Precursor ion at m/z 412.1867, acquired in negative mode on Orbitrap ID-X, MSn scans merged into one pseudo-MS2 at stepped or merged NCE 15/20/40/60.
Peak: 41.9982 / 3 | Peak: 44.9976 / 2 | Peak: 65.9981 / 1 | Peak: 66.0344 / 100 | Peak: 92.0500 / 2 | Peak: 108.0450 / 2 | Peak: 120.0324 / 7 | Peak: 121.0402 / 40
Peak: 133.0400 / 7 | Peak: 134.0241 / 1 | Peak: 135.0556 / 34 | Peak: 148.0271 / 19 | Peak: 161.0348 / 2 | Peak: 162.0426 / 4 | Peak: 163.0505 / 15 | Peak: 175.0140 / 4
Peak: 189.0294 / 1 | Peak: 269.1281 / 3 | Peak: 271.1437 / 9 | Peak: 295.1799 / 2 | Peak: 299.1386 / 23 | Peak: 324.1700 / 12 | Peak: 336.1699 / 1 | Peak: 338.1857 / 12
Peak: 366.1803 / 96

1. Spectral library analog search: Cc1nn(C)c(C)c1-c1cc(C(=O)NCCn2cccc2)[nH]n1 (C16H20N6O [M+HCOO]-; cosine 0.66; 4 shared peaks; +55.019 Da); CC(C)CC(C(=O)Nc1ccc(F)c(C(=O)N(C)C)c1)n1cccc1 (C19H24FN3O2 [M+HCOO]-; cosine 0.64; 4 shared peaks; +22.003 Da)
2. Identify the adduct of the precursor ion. [M+HCOO]-
3. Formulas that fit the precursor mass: C16H25F4N3O2 (+0.6 ppm), C14H30FN5OS2 (+2.5 ppm), C21H25N3O3 (-3.0 ppm); 26 CHNOPSFCl formulas within 5 ppm
4. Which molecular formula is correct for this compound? C21H25N3O3
5. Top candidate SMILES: O=C(CC1(Cn2cccc2)CCCCC1)Nc1ccc2c(c1)OCC(=O)N2
